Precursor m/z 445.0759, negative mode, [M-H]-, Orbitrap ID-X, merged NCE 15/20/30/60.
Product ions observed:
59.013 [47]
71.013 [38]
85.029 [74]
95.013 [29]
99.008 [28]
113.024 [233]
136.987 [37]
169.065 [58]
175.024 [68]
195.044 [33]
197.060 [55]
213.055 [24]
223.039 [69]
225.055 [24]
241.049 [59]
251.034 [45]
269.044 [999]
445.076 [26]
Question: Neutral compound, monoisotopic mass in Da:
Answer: 446.0849
Question: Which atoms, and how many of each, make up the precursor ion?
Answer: C21H17O11-
Question: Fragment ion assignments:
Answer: 269.044 C15H9O5-, 113.024 C5H5O3-, 85.029 C4H5O2-
Question: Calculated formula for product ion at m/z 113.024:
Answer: C5H5O3-
Question: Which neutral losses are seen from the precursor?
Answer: C6H8O6 (an anhydro-hexuronic acid) to 269.044
Question: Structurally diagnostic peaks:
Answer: 175.024 = glucuronate minus water; 113.024 = hexuronic-acid or hexose ring fragment; 59.013 = acetate or sugar cross-ring ion
Question: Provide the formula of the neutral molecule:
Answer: C21H18O11
Question: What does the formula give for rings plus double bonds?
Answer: 13
Question: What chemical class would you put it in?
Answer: Phenylpropanoids and polyketides > Flavonoids > Flavonoid glycosides
Question: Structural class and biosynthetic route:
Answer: Shikimates and Phenylpropanoids; Flavonoids; Flavones
Question: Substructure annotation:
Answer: carboxylic acid, phenol, alcohol, glycoside, benzene ring
Question: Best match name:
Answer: Baicalin
Question: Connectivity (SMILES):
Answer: c1ccccc1-c1cc(=O)c2c(O)c(O)c(OC3OC(C(=O)O)C(O)C(O)C3O)cc2o1
